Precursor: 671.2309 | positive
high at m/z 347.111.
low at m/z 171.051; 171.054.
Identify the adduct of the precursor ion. [2M+Na]+. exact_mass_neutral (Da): 324.1222. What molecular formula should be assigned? C17H16N4O3. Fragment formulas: 347.111 C17H16N4NaO3+; 171.054 C10H7N2O+. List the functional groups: amide, methoxy, aniline nitrogen, benzene ring. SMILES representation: COc1ccc(-c2nc(CNc3ccccc3C(N)=O)no2)cc1. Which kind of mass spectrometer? Bruker timsTOF Pro 2. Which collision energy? 20/40/60 eV combined. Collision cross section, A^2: 244.5.
